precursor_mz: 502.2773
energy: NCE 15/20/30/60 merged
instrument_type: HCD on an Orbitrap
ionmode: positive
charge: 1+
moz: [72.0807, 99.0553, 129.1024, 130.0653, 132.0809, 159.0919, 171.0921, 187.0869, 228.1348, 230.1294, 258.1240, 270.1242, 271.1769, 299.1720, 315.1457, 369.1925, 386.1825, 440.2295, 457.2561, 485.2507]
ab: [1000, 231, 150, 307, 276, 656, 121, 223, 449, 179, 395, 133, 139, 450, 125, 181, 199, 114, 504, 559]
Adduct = [M+NH4]+
Formula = C24H32N6O5
Diagnostic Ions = 159.0919 = tryptophan immonium, 130.0653 = indolylmethyl (quinolinium), 72.0807 = valine immonium
Rdbe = 12
Smiles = CC1NC(=O)C(Cc2c[nH]c3ccccc23)NC(=O)C(C)NC(=O)CNC(=O)C(C(C)C)NC1=O
